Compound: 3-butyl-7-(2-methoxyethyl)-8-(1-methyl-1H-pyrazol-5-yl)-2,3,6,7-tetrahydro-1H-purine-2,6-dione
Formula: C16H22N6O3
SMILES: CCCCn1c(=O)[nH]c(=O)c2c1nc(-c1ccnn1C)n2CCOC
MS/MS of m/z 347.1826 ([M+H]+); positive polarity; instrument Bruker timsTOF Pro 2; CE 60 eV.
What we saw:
30-100%:
108.056, 109.040, 134.072, 190.073, 216.053 [C9H6N5O2+]
5-30%:
161.046 [C7H5N4O+], 188.057, 242.068 [C11H8N5O2+]
CCS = 187.3
